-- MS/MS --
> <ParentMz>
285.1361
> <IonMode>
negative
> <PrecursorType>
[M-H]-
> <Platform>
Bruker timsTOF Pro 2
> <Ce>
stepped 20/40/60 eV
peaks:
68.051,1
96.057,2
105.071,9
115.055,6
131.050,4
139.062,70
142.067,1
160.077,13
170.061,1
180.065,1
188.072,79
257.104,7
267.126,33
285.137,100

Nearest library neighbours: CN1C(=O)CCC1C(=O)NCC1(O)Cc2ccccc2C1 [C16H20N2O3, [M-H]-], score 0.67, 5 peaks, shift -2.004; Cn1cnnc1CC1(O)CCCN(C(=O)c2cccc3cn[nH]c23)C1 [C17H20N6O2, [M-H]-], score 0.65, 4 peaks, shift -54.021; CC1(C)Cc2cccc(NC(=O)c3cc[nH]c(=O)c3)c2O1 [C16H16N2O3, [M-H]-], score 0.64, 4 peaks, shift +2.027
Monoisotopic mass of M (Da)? 286.1430
Formula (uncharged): C15H18N4O2
Can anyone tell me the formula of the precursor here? C15H17N4O2-
Losses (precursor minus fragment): H2O (water) to 267.126
Moieties: amide; alcohol; benzene ring
Output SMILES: CCn1nncc1C(=O)NCC1(O)Cc2ccccc2C1
